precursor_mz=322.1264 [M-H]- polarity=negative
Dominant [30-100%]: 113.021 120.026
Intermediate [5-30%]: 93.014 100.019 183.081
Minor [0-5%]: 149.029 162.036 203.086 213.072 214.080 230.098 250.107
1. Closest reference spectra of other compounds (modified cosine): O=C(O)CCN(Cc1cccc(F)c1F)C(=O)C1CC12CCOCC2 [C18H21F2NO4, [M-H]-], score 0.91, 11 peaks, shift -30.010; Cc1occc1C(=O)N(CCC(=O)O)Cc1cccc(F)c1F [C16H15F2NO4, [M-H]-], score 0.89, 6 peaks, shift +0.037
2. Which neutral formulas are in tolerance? C17H19F2NO3 (+1.2 ppm), C15H21F4NS (+1.8 ppm), C12H19F6NO2 (+5.2 ppm), C10H22FN7S2 (-7.9 ppm); 37 CHNOPSFCl formulas within 10 ppm
3. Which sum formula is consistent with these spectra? C17H19F2NO3
4. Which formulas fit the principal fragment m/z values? 162.036 C9H5FNO-, 120.026 C7H3FN-, 113.021 C6H3F2-, 93.014 C6H2F-
5. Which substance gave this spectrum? 3-(1-{bicyclo[3.1.0]hexan-6-yl}-N-[(2,3-difluorophenyl)methyl]formamido)propanoic acid
6. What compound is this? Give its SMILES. O=C(O)CCN(Cc1cccc(F)c1F)C(=O)C1C2CCCC21
7. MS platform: Bruker timsTOF Pro 2
8. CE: 40 eV
9. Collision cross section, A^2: 186.2
